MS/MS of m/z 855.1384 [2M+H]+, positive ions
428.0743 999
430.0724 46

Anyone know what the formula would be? C20H17N3O4S2. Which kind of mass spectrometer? Bruker timsTOF Pro 2. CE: 20 eV. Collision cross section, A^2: 278.2.
